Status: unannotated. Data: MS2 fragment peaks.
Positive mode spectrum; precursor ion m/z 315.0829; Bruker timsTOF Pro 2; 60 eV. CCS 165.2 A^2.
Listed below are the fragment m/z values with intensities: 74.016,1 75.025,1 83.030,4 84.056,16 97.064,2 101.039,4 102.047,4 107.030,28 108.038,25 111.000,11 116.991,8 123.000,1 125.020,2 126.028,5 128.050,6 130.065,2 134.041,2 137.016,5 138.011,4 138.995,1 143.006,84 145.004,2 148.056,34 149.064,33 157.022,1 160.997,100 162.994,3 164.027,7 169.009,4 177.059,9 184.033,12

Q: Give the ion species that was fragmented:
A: [M+H]+
Q: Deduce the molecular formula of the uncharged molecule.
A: C13H13ClF2N4O
Q: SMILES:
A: Cc1nncn1CCNC(=O)C(F)(F)c1cccc(Cl)c1
